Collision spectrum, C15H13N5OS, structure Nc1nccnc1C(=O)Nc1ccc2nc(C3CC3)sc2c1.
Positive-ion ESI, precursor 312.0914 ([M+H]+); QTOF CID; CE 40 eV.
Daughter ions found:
MAJOR at m/z 217.0439 [C11H9N2OS+].
MODERATE at m/z 96.0561 [C4H6N3+] / 123.0562 / 189.0122 [C9H5N2OS+] / 191.0643 [C10H11N2S+] / 219.0411.
MINOR at m/z 147.0806 / 150.0017 / 161.0172 [C8H5N2S+] / 312.0911 [C15H14N5OS+].
